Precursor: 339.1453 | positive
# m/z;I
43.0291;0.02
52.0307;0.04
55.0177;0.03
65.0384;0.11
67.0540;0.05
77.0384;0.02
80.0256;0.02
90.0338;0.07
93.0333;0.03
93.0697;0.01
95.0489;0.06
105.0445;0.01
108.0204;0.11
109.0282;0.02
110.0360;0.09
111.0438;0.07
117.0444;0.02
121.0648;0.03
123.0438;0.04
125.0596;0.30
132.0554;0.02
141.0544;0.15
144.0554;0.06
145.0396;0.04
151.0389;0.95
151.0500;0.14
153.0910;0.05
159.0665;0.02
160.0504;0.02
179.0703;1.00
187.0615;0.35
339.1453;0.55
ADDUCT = [M+H]+
NEUTRAL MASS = 338.1379
CANDIDATE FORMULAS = C18H18N4O3 (+0.4 ppm), C15H19FN4O4 (-3.0 ppm), C13H18F4N4O2 (+4.2 ppm), C15H24F2O4S (+5.0 ppm); 28 CHNOPSFCl formulas within 5 ppm
FORMULA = C18H18N4O3
FRAGMENTS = 187.0615 C9H7N4O+; 179.0703 C10H11O3+; 153.0910 C9H13O2+; 151.0389 C8H7O3+; 144.0554 C8H6N3+; 125.0596 C7H9O2+; 95.0489 C6H7O+; 90.0338 C6H4N+
RDBE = 12
SMILES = CCOc1ccc(C(=O)Nc2cccc(-c3ncn[nH]3)c2)cc1OC
INSTRUMENT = Orbitrap ID-X, MSn scans merged into one pseudo-MS2
COLLISION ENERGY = merged NCE 20/30/40/60
